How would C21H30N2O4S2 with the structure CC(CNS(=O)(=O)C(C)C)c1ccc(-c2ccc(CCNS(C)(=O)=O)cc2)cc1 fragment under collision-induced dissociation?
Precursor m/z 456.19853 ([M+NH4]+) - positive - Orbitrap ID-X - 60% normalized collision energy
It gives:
m/z 108.01125 = 41 [C2H6NO2S+]; 165.06995 = 98 [C13H9+]; 178.07820 = 152 [C14H10+]; 179.08589 = 377 [C14H11+]; 180.09374 = 149 [C14H12+]; 181.10153 = 321 [C14H13+]; 191.08614 = 45 [C15H11+]; 192.09372 = 124 [C15H12+]; 193.10159 = 999 [C15H13+]; 206.10942 = 59 [C16H14+]; 208.12514 = 74 [C16H16+]; 209.13321 = 264 [C16H17+]; 219.11725 = 43 [C17H15+]; 221.13319 = 398 [C17H17+]; 288.10657 = 216 [C16H18NO2S+].
